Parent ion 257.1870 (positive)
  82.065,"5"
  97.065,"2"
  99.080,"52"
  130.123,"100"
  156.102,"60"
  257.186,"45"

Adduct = [M+H]+
Neutral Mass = 256.1787
Candidate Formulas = C13H24N2O3 (+4.0 ppm), C11H21FN6 (-5.7 ppm), C13H24F4 (-6.6 ppm)
Formula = C13H24N2O3
Fragments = 156.102 C8H14NO2+; 130.123 C7H16NO+; 99.080 C6H11O+; 82.065 C5H8N+
Groups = urea
Smiles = N(C(=O)N(C)CC1CCOCC1)C1CCOCC1
Name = 3-methyl-1-(oxan-4-yl)-3-[(oxan-4-yl)methyl]urea
Instrument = Bruker timsTOF Pro 2
Collision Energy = 20 eV
Ccs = 161.4
